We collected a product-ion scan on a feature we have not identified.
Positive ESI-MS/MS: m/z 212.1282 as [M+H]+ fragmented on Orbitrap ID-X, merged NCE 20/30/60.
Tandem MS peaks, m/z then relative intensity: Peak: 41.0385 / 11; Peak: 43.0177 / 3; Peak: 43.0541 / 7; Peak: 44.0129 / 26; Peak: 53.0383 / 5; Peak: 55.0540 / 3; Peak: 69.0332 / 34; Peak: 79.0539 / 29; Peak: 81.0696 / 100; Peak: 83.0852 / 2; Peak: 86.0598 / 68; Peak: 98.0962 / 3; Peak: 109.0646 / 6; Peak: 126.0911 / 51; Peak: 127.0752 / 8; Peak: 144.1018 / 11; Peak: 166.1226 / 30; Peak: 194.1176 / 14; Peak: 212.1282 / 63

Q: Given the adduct [M+H]+, what is the neutral mass? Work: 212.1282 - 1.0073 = 211.1209 Da.
Entry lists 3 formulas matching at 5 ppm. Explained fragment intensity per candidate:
C11H17NO3 +0.4 ppm, 100%
C9H19F2NS +1.4 ppm, 6%
C6H18ClN5O +4.4 ppm, 2%
For C11H17NO3, m/z 86.0598 corresponds to C4H8NO+; C9H19F2NS offers no such fragment.
C11H17NO3 was retained as the molecular formula: +0.4 ppm, RDBE 4, best fragment agreement.
The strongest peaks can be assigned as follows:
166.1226 C10H16NO+, loss of formic acid (or H2O + CO) (CH2O2)
126.0911 C7H12NO+, loss of C4H6O2
86.0598 C4H8NO+, loss of C7H10O2
81.0696 C6H9+, loss of C5H9NO3
79.0539 C6H7+, loss of C5H11NO3
69.0332 C4H5O+, loss of C7H13NO2
44.0129 CH2NO+, loss of C10H16O2
Explained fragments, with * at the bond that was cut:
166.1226 *C1CCC(NC(=O)C2CC2)CC1
86.0598 *NC(=O)C1CC1
81.0696 *C1CCC(*)CC1
79.0539 *C1CCC(*)CC1
We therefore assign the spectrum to O=C(O)C1CCC(NC(=O)C2CC2)CC1, a compound of formula C11H17NO3.
